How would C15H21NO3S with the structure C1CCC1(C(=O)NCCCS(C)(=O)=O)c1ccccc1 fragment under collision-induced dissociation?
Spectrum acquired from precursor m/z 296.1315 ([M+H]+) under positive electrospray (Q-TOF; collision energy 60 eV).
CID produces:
- intense (> 30 %): 91.054 [C7H7+]; 103.055 [C8H7+]
- moderate (5–30 %): 77.039 [C6H5+]; 115.054 [C9H7+]; 116.062 [C9H8+]; 129.070 [C10H9+]; 131.086 [C10H11+]
- faint (≤ 5 %): 128.062 [C10H8+]
CCS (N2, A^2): 164.9
